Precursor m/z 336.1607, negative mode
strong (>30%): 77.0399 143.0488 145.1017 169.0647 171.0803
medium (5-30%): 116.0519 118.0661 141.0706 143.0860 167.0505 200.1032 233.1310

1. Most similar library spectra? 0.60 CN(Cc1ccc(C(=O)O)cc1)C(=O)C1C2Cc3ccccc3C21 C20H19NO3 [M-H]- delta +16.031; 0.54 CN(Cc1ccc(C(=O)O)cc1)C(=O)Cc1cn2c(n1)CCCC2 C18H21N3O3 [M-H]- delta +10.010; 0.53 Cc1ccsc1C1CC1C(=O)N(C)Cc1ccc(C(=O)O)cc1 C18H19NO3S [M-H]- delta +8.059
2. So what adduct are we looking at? [M-H]-
3. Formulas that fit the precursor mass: C21H23NO3 (+0.5 ppm), C15H24N5O2P (+3.6 ppm), C16H23F4NO2 (+4.4 ppm), C11H24FN7O2S (-4.9 ppm), C13H28ClN5OS (-6.9 ppm); 37 CHNOPSFCl formulas within 10 ppm
4. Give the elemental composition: C21H23NO3
5. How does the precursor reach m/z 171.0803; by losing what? C9H11NO2
6. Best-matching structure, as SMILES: CN(Cc1ccc(C(=O)O)cc1)C(=O)Cc1ccc2c(c1)CCCC2
7. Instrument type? Bruker timsTOF Pro 2
8. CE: 60 eV
9. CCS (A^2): 183.3
